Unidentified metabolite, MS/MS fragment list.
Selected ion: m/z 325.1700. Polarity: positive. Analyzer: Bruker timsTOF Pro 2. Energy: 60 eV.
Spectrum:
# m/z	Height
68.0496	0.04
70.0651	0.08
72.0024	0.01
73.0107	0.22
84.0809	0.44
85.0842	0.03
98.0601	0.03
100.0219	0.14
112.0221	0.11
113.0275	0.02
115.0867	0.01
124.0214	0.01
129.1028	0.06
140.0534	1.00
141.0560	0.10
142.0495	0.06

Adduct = [M+H]+
Neutral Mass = 324.1620
Fragments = 140.0534 C7H10NS+; 129.1028 C6H13N2O+; 100.0219 C4H6NS+; 84.0809 C5H10N+; 70.0651 C4H8N+
Formula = C15H24N4O2S
Rdbe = 6
Smiles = Cc1csc(C(C)(C)NCC(=O)NC2CCCCNC2=O)n1
